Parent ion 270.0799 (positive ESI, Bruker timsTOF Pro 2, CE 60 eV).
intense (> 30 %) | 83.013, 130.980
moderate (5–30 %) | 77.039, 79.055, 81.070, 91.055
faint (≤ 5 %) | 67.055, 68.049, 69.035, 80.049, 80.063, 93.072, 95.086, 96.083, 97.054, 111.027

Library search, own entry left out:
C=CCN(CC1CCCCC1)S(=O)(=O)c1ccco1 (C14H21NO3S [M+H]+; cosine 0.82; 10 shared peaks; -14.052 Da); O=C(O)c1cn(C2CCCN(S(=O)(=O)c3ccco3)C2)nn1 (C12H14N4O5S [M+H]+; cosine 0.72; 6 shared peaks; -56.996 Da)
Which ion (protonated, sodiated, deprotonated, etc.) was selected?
[M+H-H2O]+
Which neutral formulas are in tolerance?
C12H17NO5S (+1.5 ppm), C13H19ClNO2P (-3.5 ppm), C8H16F2N3O4P (-5.1 ppm), C10H14FN5O2S (-7.1 ppm), C18H10FN3 (-9.4 ppm); 35 CHNOPSFCl formulas within 10 ppm
Formula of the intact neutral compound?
C12H17NO5S
Parent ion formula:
C12H16NO4S+
Give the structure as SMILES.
O=C(O)C1CCCCC1CNS(=O)(=O)c1ccco1
